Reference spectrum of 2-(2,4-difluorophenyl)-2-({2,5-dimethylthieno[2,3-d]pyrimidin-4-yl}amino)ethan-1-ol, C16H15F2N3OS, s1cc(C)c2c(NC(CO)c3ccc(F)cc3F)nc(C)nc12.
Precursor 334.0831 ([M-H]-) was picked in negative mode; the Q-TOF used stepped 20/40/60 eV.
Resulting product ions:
334.0822,184 C16H14F2N3OS-
314.0761,37 C16H13FN3OS-
304.0726,999 C15H12F2N3S-
296.0638,48
284.0663,717 C15H11FN3S-
269.0422,108
257.0529,21
255.0381,34
251.0854,149
250.0784,167
223.0665,25
216.0295,42
190.0446,60 C9H8N3S-
163.0335,80 C8H7N2S-
122.0069,56
120.0248,115 C7H3FN-
113.0202,248 C6H3F2-
93.0137,437
81.9752,20
73.0077,32 C6H-
CCS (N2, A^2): 183.2
